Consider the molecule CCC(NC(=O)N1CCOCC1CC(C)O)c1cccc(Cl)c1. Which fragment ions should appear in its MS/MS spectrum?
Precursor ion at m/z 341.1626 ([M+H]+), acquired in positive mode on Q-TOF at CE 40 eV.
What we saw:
strong (>30%): 86.060 [C4H8NO+] 146.118 [C7H16NO2+]
medium (5-30%): 98.097 [C6H12N+] 104.071 125.016 [C7H6Cl+] 128.108 [C7H14NO+]
weak (<5%): 159.043
